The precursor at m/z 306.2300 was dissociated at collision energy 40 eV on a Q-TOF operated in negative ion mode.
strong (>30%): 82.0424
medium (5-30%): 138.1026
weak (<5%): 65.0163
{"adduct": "[M-H]-", "candidate_formulas": "C16H29N5O (+0.2 ppm), C15H33NO5 (+4.6 ppm), C14H34N3O2P (-5.2 ppm), C15H34ClN3O (-5.7 ppm), C16H34FNOS (+9.0 ppm); 6 CHNOPSFCl formulas within 10 ppm", "formula": "C16H29N5O", "fragments": "138.1026 C7H12N3-, 82.0424 C3H4N3-", "smiles": "CCCN1CCC(NC(=O)Nc2ccnn2C(C)CC)CC1", "name": "3-[1-(butan-2-yl)-1H-pyrazol-5-yl]-1-(1-propylpiperidin-4-yl)urea"}
